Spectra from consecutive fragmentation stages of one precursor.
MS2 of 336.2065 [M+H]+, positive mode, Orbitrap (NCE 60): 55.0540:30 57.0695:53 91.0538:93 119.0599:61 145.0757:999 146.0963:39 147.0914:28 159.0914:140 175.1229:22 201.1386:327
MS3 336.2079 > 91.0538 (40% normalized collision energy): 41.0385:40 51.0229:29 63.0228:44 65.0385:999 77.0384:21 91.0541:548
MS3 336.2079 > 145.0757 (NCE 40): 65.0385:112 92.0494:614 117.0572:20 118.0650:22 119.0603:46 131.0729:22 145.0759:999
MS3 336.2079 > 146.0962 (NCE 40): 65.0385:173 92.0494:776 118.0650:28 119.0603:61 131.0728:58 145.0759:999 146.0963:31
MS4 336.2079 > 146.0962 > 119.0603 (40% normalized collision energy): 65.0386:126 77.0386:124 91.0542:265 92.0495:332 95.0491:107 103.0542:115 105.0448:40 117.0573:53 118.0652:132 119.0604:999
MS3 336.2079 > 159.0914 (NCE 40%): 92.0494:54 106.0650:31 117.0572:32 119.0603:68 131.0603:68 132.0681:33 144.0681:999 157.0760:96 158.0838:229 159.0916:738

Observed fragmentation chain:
C21H26N3O+ -(C14H19N3O)-> C7H7+
C21H26N3O+ -(C12H17NO)-> C9H9N2+
C21H26N3O+ -(C11H14N2O)-> C10H12N+
C21H26N3O+ -(C11H15NO)-> C10H11N2+
{"formula": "C21H25N3O", "smiles": "c1cccc2nc(C(C)NC(=O)Cc3ccccc3)n(CC(C)C)c12"}
